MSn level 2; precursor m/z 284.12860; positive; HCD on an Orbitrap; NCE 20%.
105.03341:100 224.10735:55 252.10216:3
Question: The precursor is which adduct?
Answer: [M+H]+
Question: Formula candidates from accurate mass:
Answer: C10H23ClN3O2P (-1.1 ppm), C17H17NO3 (+1.7 ppm), C9H21N3O5S (+4.0 ppm); 13 CHNOPSFCl formulas within 5 ppm
Question: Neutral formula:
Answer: C17H17NO3
Question: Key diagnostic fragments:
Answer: 105.03341 = benzoyl
Question: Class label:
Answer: Carboxylic acids and derivatives / Amino acids, peptides, and analogues
Question: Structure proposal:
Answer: COC(=O)C(Cc1ccccc1)NC(=O)c1ccccc1
Question: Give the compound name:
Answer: N-Benzoyl-L-Phenylalanine Methyl Ester
